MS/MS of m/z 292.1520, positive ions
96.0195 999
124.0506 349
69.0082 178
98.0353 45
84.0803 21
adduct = [M+H]+
formula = C12H17N7O2
fragments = 124.0506 C5H6N3O+; 98.0353 C3H4N3O+; 96.0195 C3H2N3O+; 69.0082 C2HN2O+
name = 5-[1-(2-ethyl-2H-1,2,3-triazole-4-carbonyl)piperidin-2-yl]-2,3-dihydro-1H-1,2,4-triazol-3-one
smiles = C1CCCN(C(=O)c2cnn(CC)n2)C1c1nc(=O)[nH][nH]1
instrument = Bruker timsTOF Pro 2
collision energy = 60 eV
ccs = 166.4
